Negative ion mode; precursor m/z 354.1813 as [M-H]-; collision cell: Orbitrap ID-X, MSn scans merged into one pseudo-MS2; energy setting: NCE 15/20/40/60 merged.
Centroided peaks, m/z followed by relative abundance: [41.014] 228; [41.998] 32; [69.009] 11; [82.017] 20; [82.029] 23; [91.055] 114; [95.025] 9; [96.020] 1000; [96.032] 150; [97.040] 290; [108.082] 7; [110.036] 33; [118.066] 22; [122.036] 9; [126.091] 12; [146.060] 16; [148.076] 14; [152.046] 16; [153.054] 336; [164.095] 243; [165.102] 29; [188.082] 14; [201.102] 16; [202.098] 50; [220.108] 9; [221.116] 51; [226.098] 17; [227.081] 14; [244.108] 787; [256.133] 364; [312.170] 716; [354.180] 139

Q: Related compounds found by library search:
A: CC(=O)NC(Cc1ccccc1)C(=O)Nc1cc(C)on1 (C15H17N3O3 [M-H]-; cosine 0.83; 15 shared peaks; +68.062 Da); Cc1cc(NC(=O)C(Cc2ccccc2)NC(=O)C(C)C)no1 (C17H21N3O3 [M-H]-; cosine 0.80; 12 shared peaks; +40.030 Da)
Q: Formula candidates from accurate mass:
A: C14H26N7O2P (0.0 ppm), C20H25N3O3 (-2.9 ppm), C13H30N3O6P (+3.8 ppm), C18H24F3N3O (+4.0 ppm), C16H21N9O (+4.7 ppm); 20 CHNOPSFCl formulas within 5 ppm
Q: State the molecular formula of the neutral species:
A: C20H25N3O3
Q: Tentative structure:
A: Cc1cc(NC(=O)C(Cc2ccccc2)NC(=O)C2CCCCC2)no1
